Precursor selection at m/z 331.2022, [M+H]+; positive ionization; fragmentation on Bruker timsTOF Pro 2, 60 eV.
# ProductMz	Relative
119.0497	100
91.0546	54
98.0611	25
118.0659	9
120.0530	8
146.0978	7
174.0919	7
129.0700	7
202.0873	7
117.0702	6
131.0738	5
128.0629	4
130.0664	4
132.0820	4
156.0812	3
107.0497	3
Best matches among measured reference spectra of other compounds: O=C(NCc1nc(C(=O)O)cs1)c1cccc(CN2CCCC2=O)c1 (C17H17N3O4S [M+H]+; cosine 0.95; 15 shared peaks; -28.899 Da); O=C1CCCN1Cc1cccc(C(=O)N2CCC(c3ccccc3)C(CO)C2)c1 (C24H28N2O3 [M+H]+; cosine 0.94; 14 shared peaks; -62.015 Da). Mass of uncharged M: 330.1943. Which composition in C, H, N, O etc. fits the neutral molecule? C19H26N2O3. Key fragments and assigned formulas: 119.0497 C8H7O+; 98.0611 C5H8NO+; 91.0546 C7H7+. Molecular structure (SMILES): CC1(O)CCCN(C(=O)c2cccc(CN3CCCC3=O)c2)CC1.
